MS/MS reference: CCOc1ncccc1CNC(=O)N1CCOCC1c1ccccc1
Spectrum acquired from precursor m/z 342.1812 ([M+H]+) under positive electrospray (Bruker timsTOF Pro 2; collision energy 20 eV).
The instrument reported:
m/z (Th);Abund [%]
108.045;45
136.076;95
151.051;25
164.108;64
179.082;15
190.087;38
342.182;100
Collision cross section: 180.9
